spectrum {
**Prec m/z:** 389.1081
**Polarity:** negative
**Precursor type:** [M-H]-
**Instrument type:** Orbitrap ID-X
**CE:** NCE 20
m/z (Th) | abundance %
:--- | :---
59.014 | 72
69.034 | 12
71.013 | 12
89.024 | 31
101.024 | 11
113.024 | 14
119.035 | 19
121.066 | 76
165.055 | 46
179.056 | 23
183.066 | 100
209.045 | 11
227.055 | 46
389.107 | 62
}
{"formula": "C16H22O11", "smiles": "CC1OC(=O)CC2C(C(=O)O)=COC(OC3OC(CO)C(O)C(O)C3O)C12"}
